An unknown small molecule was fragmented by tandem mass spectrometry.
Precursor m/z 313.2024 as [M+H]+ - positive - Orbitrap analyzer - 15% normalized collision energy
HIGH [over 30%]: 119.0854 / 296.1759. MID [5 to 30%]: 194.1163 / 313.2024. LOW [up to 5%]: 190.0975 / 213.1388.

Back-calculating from [M+H]+, 313.2024 - 1.0073 yields a neutral mass of 312.1951 Da.
Within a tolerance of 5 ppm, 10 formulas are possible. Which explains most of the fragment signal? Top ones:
C18H24N4O +0.4 ppm, 100%
C10H26ClFN8 -0.6 ppm, 52%
C8H22F2N10O +1.6 ppm, 100%
C18H32S2 +1.9 ppm, 45%
Fragment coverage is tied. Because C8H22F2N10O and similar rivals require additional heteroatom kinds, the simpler C18H24N4O is chosen (+0.4 ppm; RDBE 9).
So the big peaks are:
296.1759 C18H22N3O+, loss of ammonia (H3N)
194.1163 C9H14N4O+, loss of C9H11
190.0975 C10H12N3O+, loss of C8H13N
119.0854 C9H11+, loss of C9H14N4O
Parts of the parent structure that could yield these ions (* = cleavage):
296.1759 *C(=O)CCC(NCc1cccc(CC)c1)C(*)c1cnn(C)c1
194.1163 *NC1CCC(=O)NC1c1cnn(C)c1
119.0854 *Cc1cccc(CC)c1
Structure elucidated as CCc1cccc(CNC2CCC(=O)NC2c2cnn(C)c2)c1; its formula is C18H24N4O.
